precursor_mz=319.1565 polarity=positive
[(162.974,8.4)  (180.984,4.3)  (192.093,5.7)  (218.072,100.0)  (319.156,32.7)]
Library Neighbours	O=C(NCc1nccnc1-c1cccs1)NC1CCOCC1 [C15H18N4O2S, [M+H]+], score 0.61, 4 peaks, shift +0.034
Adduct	[M+H]+
Candidate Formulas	C16H19FN4O2 (+0.1 ppm), C8H21ClF2N8O (-0.8 ppm), C13H23ClF4N2 (+2.0 ppm), C11H22F4N4S (-2.9 ppm); 19 CHNOPSFCl formulas within 5 ppm
Formula	C16H19FN4O2
Precursor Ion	C16H20FN4O2+
Fragments	218.072 C11H9FN3O+, 192.093 C10H11FN3+
Groups	urea, benzene ring, imidazole, aryl fluoride
Smiles	CC1(NC(=O)NCc2ccc(-n3ccnc3)c(F)c2)CCOC1
Instrument	Orbitrap ID-X
Collision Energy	30% (normalized)
